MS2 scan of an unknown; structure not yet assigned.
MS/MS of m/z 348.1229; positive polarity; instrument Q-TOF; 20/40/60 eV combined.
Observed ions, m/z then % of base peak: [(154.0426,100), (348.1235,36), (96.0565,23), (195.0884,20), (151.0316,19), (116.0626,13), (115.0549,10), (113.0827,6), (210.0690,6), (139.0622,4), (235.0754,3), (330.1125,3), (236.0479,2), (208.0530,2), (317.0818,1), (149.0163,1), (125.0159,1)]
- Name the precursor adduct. [M+H]+
- Formula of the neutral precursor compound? C16H18ClN5O2
- Which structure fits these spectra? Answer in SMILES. CN1C(=O)CC(C(=O)NCc2ncn(C)n2)C1c1cccc(Cl)c1
